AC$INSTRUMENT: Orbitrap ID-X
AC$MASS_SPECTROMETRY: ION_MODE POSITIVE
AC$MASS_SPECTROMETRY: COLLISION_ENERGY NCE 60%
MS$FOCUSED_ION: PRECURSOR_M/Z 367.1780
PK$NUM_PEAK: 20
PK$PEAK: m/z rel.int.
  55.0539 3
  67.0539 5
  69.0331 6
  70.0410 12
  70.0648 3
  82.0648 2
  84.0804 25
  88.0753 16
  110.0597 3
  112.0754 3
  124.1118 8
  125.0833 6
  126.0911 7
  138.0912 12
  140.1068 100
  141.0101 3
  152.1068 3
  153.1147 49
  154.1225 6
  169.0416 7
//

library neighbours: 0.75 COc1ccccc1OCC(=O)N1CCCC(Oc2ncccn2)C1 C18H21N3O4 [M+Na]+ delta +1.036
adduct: [M+H]+
neutral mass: 366.1710
formula: C19H27ClN2O3
smiles: CC(C)(Oc1ccc(Cl)cc1)C(=O)NCC1(N2CCOCC2)CCC1
